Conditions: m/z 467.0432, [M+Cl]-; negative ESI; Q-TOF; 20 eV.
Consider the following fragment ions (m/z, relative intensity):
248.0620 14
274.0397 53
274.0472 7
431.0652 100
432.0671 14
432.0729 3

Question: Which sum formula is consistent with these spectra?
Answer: C20H18Cl2N4O3
Question: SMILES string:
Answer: COc1ccc(Cl)cc1NC(=O)CN(C)C(=O)c1cnn(-c2cccc(Cl)c2)c1
